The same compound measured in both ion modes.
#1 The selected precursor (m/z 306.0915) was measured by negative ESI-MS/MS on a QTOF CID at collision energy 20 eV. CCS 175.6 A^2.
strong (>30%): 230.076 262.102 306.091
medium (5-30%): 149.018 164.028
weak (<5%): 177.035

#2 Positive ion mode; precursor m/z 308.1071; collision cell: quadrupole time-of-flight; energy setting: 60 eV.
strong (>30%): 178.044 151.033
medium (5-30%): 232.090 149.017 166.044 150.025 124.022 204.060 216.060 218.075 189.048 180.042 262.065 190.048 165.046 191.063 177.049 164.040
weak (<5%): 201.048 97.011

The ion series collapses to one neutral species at 307.0988 from 306.0915 as [M-H]-; 307.0998 from 308.1071 as [M+H]+.
1. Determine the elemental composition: C14H17N3O3S
2. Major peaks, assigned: from the [M-H]- precursor, 262.102 C13H16N3OS-; 230.076 C12H12N3S-; 164.028 C7H6N3S-; 149.018 C7H5N2S-
3. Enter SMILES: COCC1(C(=O)O)CCN(c2ncnc3c(C)csc23)C1
